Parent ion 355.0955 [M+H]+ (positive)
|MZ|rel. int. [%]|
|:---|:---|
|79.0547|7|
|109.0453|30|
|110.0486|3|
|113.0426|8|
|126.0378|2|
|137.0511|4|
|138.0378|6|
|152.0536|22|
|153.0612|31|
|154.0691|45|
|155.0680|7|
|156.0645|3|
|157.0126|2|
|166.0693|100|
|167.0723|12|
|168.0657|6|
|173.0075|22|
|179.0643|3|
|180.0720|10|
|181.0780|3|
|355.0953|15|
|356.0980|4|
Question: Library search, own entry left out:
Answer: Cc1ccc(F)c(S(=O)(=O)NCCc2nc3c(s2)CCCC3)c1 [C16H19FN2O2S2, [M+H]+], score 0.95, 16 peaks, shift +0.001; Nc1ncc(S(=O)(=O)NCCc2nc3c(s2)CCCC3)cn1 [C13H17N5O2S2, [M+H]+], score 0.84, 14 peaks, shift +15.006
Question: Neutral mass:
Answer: 354.0872
Question: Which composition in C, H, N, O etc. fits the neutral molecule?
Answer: C16H19FN2O2S2
Question: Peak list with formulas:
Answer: 180.0720 C9H12N2S+, 179.0643 C9H11N2S+, 173.0075 C7H6FO2S+, 153.0612 C8H11NS+, 109.0453 C7H6F+
Question: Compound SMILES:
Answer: Cc1ccc(S(=O)(=O)NCCc2nc3c(s2)CCCC3)cc1F
Question: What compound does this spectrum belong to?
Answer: 3-fluoro-4-methyl-N-[2-(4,5,6,7-tetrahydro-1,3-benzothiazol-2-yl)ethyl]benzene-1-sulfonamide
Question: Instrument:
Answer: Bruker timsTOF Pro 2
Question: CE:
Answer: 40 eV
Question: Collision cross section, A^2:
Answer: 180.7
